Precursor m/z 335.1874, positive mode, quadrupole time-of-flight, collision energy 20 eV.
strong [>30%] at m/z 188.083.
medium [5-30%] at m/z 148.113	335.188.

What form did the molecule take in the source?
[M+H]+
Uncharged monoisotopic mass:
334.1794
Formulas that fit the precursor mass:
C20H22N4O (+2.3 ppm), C12H26F4N4S (-3.9 ppm), C13H27N4O4P (+9.4 ppm); 31 CHNOPSFCl formulas within 10 ppm
Elemental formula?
C20H22N4O
Count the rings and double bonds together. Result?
12
Elucidated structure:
C1CCC(c2ccccc2)N1C(=O)NCCc1cn2ccccc2n1
